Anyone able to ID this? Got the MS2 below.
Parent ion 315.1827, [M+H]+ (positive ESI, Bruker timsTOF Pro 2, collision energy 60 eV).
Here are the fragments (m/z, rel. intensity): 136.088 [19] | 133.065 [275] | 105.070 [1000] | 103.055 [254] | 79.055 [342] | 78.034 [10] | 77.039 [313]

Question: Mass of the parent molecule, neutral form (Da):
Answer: 314.1743
Question: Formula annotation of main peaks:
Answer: 133.065 C9H9O+, 105.070 C8H9+, 103.055 C8H7+, 77.039 C6H5+
Question: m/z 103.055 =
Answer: C8H7+
Question: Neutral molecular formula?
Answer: C17H22N4O2
Question: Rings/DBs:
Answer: 9
Question: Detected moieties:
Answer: amide; benzene ring
Question: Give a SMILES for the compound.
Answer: Cc1ccc(C(=O)NCC2CCOC2c2nnc(C)[nH]2)c(C)c1
